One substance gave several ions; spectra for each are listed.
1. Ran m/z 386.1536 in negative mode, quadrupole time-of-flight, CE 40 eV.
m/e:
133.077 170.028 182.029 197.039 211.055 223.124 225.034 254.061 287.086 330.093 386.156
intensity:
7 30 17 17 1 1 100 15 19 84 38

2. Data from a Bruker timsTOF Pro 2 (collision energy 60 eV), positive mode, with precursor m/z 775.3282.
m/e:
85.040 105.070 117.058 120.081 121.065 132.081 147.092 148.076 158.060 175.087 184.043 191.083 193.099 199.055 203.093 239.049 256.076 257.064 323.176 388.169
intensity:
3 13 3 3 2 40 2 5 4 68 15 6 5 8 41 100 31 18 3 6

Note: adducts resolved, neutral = 387.1609 from 386.1536 as [M-H]-, 387.1605 from 775.3282 as [2M+H]+.
FORMULA	C20H25N3O3S
FRAGMENTS	from the [2M+H]+ precursor, 184.043 C8H10NO2S+; 175.087 C10H11N2O+; 148.076 C9H10NO+; 132.081 C9H10N+; 105.070 C8H9+
SMILES	c1cc(CNC(=O)N2CC(C)(C)C2c2ccccc2)c(C)cc1S(N)(=O)=O
